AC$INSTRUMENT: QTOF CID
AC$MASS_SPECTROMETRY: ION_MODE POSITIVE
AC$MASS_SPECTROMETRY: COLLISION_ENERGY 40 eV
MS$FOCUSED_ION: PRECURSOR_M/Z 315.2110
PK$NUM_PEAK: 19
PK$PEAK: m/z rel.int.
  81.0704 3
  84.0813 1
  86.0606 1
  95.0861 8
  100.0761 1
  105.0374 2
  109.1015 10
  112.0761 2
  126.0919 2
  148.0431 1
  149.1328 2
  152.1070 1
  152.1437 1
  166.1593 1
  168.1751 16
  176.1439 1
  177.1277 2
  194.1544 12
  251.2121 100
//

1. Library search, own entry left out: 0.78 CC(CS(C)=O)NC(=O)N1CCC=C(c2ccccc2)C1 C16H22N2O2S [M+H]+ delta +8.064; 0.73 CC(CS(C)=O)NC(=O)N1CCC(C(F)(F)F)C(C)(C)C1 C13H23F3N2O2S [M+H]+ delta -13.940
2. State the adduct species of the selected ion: [M+H]+
3. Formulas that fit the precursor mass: C24H26 (+0.9 ppm), C16H30N2O2S (+2.9 ppm), C18H31ClO2 (+7.8 ppm), C9H27FN8OS (+7.9 ppm), C11H28F2N6S (-8.6 ppm); 16 CHNOPSFCl formulas within 10 ppm
4. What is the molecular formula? C16H30N2O2S
5. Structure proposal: CC(CS(C)=O)NC(=O)N1CCCC2(CCCCC2)CC1
